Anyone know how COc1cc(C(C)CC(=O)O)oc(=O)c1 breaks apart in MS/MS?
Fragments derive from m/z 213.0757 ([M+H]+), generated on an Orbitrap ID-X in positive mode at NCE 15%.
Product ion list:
125.023 2
125.059 14
139.075 4
167.070 5
195.065 100
213.076 13
